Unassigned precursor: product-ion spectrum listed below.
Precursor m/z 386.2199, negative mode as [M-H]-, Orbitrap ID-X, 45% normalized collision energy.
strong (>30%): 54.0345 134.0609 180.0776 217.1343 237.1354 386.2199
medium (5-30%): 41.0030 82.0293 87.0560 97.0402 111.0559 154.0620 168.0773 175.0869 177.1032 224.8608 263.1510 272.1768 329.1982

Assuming [M-H]-, subtracting the adduct gives 386.2199 + 1.0073 = 387.2272 Da for the neutral.
Note: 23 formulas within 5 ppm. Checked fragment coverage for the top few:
C20H29N5O3 +0.4 ppm, 99%
C15H30ClN9O +2.6 ppm, 99%
C17H30FN5O4 -2.6 ppm, 95%
C14H30N9O2P +3.0 ppm, 99%
C18H34N3O4P -3.9 ppm, 83%
Candidate C20H29N5O3 preferred (+0.4 ppm, RDBE 9); candidates such as C15H30ClN9O achieve the same coverage only with more heteroatom kinds.
Explained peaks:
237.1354 C11H17N4O2-, loss of C9H11NO
217.1343 C13H17N2O-, loss of C7H11N3O2
180.0776 C8H10N3O2-, loss of C12H18N2O
177.1032 C10H13N2O-, loss of C10H15N3O2
168.0773 C7H10N3O2-, loss of C13H18N2O
154.0620 C6H8N3O2-, loss of C14H20N2O
134.0609 C8H8NO-, loss of C12H20N4O2
97.0402 C4H5N2O-, loss of C16H23N3O2
54.0345 C3H4N-, loss of C17H24N4O3
Fragment-to-structure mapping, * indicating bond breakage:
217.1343 *CCN1CCN(c2ccccc2OC)CC1
180.0776 *CCNc1cc(=O)n(C)c(=O)n1C
177.1032 *Oc1ccccc1N1CCN(*)CC1
168.0773 *CNc1cc(=O)n(C)c(=O)n1C
State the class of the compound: Piperazines
Compound: urapidil. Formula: C20H29N5O3. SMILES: COc1ccccc1N1CCN(CCCNc2cc(=O)n(C)c(=O)n2C)CC1.
Isomers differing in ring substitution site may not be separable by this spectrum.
